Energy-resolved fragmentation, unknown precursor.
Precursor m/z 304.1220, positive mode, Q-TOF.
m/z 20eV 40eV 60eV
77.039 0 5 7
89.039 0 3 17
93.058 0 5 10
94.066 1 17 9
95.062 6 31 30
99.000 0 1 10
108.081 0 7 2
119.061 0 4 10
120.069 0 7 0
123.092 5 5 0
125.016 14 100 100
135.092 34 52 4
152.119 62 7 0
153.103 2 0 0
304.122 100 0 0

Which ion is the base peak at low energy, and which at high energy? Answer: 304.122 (C16H19ClN3O+) and 125.016 (C7H6Cl+), respectively.
{"adduct": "[M+H]+", "fragments": "152.119 C8H14N3+, 135.092 C8H11N2+, 125.016 C7H6Cl+, 95.062 C5H7N2+, 94.066 C6H8N+, 93.058 C6H7N+, 89.039 C7H5+", "formula": "C16H18ClN3O", "smiles": "Cn1cc(CC2CN(C(=O)Cc3ccc(Cl)cc3)C2)cn1"}
